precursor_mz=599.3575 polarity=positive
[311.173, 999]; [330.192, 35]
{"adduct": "[2M+Na]+", "formula": "C17H24N2O2", "precursor_ion": "C34H48N4NaO4+", "instrument": "Bruker timsTOF Pro 2", "collision_energy": "60 eV", "ccs": "251.0"}
